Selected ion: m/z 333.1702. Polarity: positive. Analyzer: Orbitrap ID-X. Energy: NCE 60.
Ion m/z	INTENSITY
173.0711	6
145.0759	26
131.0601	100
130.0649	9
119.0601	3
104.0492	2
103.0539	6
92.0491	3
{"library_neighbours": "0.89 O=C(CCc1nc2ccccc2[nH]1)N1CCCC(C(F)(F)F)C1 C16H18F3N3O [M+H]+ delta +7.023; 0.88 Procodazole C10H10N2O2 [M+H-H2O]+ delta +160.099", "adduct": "[M+H]+", "formula": "C20H20N4O", "smiles": "c12ccccc1c(CCC(=O)N(C)C(C)c1cccc(C#N)c1)[nH]n2"}
